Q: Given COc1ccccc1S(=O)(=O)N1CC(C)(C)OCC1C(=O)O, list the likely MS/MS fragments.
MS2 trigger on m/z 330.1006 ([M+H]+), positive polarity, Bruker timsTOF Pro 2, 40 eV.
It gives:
77.0393 : 54 C6H5+ / 79.0549 : 20 C6H7+ / 82.0660 : 36 C5H8N+ / 84.0814 : 33 C5H10N+ / 86.0972 : 9 C5H12N+ / 94.0657 : 9 C6H8N+ / 95.0498 : 4 C6H7O+ / 96.0821 : 12 C6H10N+ / 97.0112 : 17 C5H5S+ / 110.0610 : 13 C6H8NO+ / 112.0765 : 9 C6H10NO+ / 113.0841 : 10 C6H11NO+ / 114.0925 : 69 C6H12NO+ / 123.0455 : 14 C7H7O2+ / 125.0065 : 28 C6H5OS+ / 128.0715 : 100 C6H10NO2+ / 155.0169 : 12 C7H7O2S+ / 158.0818 : 5 C7H12NO3+ / 159.0898 : 26 C7H13NO3+ / 171.0120 : 35 C7H7O3S+
Ion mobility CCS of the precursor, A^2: 163.1
